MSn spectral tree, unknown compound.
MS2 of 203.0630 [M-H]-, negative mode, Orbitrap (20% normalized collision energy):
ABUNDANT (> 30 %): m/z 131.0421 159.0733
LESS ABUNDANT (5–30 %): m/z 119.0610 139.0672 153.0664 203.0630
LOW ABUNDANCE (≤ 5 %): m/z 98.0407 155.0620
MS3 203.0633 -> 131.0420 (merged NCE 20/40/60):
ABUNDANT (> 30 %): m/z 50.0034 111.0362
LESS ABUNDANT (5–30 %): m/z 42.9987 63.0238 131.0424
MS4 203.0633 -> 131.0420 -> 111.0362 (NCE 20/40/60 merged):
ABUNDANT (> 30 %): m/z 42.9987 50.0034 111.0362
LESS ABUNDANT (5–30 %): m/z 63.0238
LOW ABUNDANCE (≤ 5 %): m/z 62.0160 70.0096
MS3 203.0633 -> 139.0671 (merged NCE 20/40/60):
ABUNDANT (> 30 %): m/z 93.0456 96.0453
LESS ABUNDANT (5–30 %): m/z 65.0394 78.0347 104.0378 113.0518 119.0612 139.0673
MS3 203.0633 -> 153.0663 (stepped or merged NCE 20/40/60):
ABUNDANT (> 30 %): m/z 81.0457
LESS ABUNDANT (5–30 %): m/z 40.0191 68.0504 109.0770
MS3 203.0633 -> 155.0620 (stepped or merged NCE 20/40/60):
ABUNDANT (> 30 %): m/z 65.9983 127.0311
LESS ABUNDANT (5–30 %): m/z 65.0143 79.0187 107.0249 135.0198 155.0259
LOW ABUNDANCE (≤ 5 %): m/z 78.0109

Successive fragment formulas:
C8H9F2N2O2- -(C3H4O2)-> C5H5F2N2- -(FH)-> C5H4FN2-
C8H9F2N2O2- -(CHFO2)-> C7H8FN2-
C8H9F2N2O2- -(CF2)-> C7H9N2O2-
C8H9F2N2O2- -(CHFO)-> C7H8FN2O-
{"formula": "C8H10F2N2O2", "smiles": "C(F)(F)c1c(C(=O)O)c(C)nn1CC"}
